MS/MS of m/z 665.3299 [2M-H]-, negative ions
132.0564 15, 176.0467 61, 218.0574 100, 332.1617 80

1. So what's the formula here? C17H23N3O4
2. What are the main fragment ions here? 332.1617 C17H22N3O4-; 218.0574 C10H8N3O3-; 176.0467 C8H6N3O2-; 132.0564 C7H6N3-
3. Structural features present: amide; alcohol; benzene ring
4. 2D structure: CCCC(O)(CCC)CC(=O)Nc1cccc(-c2noc(=O)[nH]2)c1
5. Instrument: Bruker timsTOF Pro 2
6. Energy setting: 40 eV
7. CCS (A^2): 274.4
